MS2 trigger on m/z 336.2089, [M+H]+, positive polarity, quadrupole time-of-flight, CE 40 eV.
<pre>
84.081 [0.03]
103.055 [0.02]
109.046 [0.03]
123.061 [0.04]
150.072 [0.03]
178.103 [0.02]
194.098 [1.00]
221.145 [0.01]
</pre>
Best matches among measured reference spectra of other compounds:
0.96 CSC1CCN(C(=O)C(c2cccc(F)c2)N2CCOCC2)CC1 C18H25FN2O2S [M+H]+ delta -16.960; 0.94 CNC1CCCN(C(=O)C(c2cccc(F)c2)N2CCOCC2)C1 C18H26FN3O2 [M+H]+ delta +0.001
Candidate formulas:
C19H30NO2P (+0.6 ppm), C18H26FN3O2 (+2.1 ppm), C18H29N3OS (-4.5 ppm), C15H27F6N (-9.4 ppm); 22 CHNOPSFCl formulas within 10 ppm
Which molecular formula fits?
C18H26FN3O2
Which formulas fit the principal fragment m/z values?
194.098 C11H13FNO+; 109.046 C7H6F+; 84.081 C5H10N+
How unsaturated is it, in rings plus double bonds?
7
In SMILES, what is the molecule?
CNC1CCCN(C(=O)C(c2ccccc2F)N2CCOCC2)C1
